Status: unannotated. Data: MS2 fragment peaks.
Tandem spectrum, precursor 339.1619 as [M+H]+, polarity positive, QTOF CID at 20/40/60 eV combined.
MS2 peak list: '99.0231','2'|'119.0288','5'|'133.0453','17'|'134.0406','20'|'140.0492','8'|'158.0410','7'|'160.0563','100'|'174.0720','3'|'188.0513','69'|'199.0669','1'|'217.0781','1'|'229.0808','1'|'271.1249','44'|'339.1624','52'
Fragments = 271.1249 C16H16FN2O+; 188.0513 C11H7FNO+; 160.0563 C10H7FN+
Formula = C19H19FN4O
Name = 7-fluoro-4-[3-(1H-imidazol-1-yl)piperidine-1-carbonyl]-2-methylquinoline
Smiles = Cc1cc(C(=O)N2CCCC(n3ccnc3)C2)c2ccc(F)cc2n1
